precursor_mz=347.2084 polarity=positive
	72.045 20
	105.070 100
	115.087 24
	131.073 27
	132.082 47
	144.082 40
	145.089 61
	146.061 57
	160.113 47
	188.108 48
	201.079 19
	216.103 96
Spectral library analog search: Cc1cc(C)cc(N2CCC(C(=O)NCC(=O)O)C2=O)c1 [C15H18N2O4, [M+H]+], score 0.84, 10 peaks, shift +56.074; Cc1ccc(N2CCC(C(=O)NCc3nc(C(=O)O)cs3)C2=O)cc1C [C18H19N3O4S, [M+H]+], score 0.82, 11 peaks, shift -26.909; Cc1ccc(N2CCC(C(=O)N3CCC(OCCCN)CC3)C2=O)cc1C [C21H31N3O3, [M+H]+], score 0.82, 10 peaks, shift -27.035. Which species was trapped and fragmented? [M+H]+. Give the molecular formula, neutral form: C18H26N4O3. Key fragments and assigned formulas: 216.103 C13H14NO2+; 188.108 C12H14NO+; 146.061 C9H8NO+; 145.089 C10H11N+; 105.070 C8H9+. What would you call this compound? N-{2-[(dimethylcarbamoyl)amino]ethyl}-1-(3,5-dimethylphenyl)-2-oxopyrrolidine-3-carboxamide. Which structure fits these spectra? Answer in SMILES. Cc1cc(C)cc(N2CCC(C(=O)NCCNC(=O)N(C)C)C2=O)c1. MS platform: Bruker timsTOF Pro 2. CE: 60 eV. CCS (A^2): 185.1.
